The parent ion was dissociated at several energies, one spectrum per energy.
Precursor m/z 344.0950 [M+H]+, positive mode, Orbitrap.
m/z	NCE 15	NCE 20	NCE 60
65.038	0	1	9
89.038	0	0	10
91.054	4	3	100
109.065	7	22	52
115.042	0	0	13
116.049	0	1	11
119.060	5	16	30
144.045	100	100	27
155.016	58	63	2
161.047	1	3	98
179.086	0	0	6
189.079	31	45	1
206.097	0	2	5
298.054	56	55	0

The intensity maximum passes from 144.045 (C9H6NO+) at low energy to 91.054 (C7H7+) at high energy.
FORMULA	C18H17NO4S
SMILES	O=C(OCC)c1cc2ccccc2n1S(=O)(=O)c1ccc(C)cc1
NAME	NOD-IN-1
